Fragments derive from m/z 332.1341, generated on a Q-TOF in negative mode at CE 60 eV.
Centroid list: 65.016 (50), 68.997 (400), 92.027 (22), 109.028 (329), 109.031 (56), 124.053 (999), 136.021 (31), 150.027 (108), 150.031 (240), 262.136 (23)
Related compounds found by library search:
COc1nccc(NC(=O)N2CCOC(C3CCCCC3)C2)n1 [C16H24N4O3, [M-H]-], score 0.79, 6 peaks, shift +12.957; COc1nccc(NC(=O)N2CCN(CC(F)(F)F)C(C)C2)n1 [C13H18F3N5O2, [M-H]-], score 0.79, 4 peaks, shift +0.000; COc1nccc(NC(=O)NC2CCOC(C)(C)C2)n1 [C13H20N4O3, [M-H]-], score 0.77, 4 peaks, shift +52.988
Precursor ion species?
[M-H]-
Molecular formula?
C13H18F3N5O2
Enter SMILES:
n1ccc(NC(=O)N2CCN(C(C)C(F)(F)F)CC2)nc1OC
